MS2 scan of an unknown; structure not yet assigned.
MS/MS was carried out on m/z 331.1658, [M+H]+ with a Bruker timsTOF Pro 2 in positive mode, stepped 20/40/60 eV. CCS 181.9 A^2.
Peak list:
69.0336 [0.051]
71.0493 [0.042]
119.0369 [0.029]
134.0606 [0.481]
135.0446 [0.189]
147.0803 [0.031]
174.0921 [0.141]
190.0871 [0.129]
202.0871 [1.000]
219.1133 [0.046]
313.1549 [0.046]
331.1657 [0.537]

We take [M+H]+, so the intact neutral weighs 331.1658 - 1.0073 = 330.1585 Da.
10 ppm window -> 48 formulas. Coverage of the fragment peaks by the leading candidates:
C9H24FN6O4P +1.4 ppm, 67%
C18H22N2O4 +1.7 ppm, 96%
C12H23N6O3P +4.8 ppm, 54%
C9H27N6O3PS -5.4 ppm, 64%
C11H19FN8O3 +6.4 ppm, 99%
Tie-break: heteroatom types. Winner C18H22N2O4 (+1.7 ppm, RDBE 9); runner-up C11H19FN8O3 needs more element kinds.
Taking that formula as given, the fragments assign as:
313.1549 C18H21N2O3+, loss of water (H2O)
219.1133 C12H15N2O2+, loss of C6H8O2
202.0871 C12H12NO2+, loss of C6H11NO2
190.0871 C11H12NO2+, loss of C7H11NO2
174.0921 C11H12NO+, loss of C7H11NO3
134.0606 C8H8NO+, loss of C10H15NO3
71.0493 C4H7O+, loss of C14H16N2O3
69.0336 C4H5O+, loss of C14H18N2O3
Cleavage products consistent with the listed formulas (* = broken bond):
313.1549 *CCCC(*)CC(=O)NCCc1coc(-c2ccc(OC)cc2)n1
219.1133 *NCCc1coc(-c2ccc(OC)cc2)n1
202.0871 *CCc1coc(-c2ccc(OC)cc2)n1
190.0871 *Cc1coc(-c2ccc(OC)cc2)n1
The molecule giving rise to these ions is COc1ccc(-c2nc(CCNC(=O)CC3CCCO3)co2)cc1 (C18H22N2O4).
